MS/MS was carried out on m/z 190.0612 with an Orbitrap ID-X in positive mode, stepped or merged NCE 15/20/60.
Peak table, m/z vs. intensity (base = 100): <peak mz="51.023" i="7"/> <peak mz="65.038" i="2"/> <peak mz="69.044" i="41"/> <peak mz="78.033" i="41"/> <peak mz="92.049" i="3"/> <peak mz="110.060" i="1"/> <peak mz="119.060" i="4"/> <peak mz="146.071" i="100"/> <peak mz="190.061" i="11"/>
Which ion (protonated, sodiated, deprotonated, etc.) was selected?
[M+H]+
Neutral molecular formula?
C9H7N3O2
Molecular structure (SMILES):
O=C(O)c1cc(-n2ccnc2)ccn1
Exam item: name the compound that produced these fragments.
4-(1H-Imidazol-1-yl)pyridine-2-carboxylic acid
